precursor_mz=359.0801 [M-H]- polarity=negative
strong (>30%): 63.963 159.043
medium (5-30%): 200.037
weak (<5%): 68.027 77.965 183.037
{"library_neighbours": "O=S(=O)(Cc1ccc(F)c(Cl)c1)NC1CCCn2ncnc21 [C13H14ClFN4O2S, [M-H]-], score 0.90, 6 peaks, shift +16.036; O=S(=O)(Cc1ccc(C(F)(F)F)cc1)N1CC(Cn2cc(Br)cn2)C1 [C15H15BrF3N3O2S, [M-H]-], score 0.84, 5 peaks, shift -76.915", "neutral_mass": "360.0868", "formula": "C14H15F3N4O2S", "fragments": "159.043 C8H6F3-; 63.963 O2S-", "name": "N-{5H,6H,7H,8H-[1,2,4]triazolo[1,5-a]pyridin-8-yl}-1-[2-(trifluoromethyl)phenyl]methanesulfonamide", "smiles": "O=S(=O)(Cc1ccccc1C(F)(F)F)NC1CCCn2ncnc21", "instrument": "Bruker timsTOF Pro 2", "collision_energy": "40 eV", "ccs": "173.7"}
